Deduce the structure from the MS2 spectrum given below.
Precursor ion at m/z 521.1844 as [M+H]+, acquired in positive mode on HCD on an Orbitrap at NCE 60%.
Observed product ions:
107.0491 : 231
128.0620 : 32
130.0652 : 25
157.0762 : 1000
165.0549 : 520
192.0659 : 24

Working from [M+H]+: M = 521.1844 - 1.0073 = 520.1771 Da.
Searched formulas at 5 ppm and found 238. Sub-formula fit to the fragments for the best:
C24H26F2N4O7 +0.3 ppm, 100%
C19H32N6O7S2 -0.5 ppm, 100%
C27H28N4O5S -1.8 ppm, 100%
Same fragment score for C27H28N4O5S and C24H26F2N4O7; reported formula C27H28N4O5S (error -1.8 ppm, RDBE 16).
The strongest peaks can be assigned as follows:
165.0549 C9H9O3+, loss of C18H20N4O2S
157.0762 C10H9N2+, loss of C17H20N2O5S
107.0491 C7H7O+, loss of C20H22N4O4S
Structural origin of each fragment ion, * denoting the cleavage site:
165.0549 *Cc1cccc(OCC(=O)O*)c1
157.0762 *Cc1ccc(-n2cccn2)cc1
Which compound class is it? Pyrazoles
The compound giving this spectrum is Taprenepag isopropyl, C27H28N4O5S, SMILES CC(C)OC(=O)COc1cccc(CN(Cc2ccc(-n3cccn3)cc2)S(=O)(=O)c2cccnc2)c1.
